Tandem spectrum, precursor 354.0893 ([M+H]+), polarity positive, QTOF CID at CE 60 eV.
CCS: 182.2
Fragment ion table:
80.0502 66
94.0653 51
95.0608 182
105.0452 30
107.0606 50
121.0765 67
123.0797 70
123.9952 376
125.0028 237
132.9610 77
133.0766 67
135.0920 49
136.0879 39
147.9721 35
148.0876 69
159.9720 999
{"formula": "C15H17Cl2N5O", "smiles": "Cn1cc(C2CN(Cc3ncc(Cl)cc3Cl)CC2C(N)=O)cn1"}
